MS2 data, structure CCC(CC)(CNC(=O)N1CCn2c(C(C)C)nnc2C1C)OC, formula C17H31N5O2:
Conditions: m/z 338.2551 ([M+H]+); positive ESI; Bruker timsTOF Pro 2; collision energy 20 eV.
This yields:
181.1453 7 C9H17N4+
195.1494 7 C11H19N2O+
224.1506 3 C10H18N5O+
306.2293 100 C16H28N5O+
338.2554 96 C17H32N5O2+
Ion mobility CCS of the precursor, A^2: 185.6
